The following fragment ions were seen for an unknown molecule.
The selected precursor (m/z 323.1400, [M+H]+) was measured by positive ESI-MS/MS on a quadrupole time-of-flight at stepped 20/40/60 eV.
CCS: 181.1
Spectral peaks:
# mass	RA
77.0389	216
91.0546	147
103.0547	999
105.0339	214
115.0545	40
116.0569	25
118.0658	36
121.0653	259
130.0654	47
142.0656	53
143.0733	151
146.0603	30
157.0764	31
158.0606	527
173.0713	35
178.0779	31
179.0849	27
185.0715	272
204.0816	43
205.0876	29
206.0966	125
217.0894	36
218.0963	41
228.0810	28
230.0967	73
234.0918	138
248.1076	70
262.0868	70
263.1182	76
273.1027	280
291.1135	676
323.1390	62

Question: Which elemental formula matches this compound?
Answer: C19H18N2O3
Question: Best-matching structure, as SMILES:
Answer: COC(C(=O)NCc1ncc(-c2ccccc2)o1)c1ccccc1
Question: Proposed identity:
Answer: (2R)-2-methoxy-2-phenyl-N-[(5-phenyl-1,3-oxazol-2-yl)methyl]acetamide
